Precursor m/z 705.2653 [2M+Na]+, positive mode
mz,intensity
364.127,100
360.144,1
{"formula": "C18H19N3O4", "fragments": "364.127 C18H19N3NaO4+", "instrument": "Bruker timsTOF Pro 2", "collision_energy": "20 eV", "ccs": "247.5"}
